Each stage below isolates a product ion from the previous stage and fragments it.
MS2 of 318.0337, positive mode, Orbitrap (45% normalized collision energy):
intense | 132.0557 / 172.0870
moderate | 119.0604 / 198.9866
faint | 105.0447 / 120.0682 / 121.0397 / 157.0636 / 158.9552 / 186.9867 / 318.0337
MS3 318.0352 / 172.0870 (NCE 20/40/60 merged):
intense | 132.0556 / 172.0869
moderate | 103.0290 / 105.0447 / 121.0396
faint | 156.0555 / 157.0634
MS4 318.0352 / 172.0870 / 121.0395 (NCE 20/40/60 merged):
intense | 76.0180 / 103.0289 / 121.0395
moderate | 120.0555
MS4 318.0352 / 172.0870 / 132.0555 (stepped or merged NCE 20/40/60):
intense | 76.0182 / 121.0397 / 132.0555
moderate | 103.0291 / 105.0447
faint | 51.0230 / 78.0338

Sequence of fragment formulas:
C13H13BrN5+, minus C3H3BrN2 gives C10H10N3+, minus C3H4 gives C7H6N3+
What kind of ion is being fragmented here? [M+H]+. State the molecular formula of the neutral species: C13H12BrN5. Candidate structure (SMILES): N#Cc1ccc(N2CC(Cn3cc(Br)cn3)C2)nc1.
